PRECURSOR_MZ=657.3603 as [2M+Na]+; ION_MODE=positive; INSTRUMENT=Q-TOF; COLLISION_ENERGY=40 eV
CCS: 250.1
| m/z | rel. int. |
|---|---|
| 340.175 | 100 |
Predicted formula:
C16H23N5O2
What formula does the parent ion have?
C32H46N10NaO4+
Double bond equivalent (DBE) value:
8
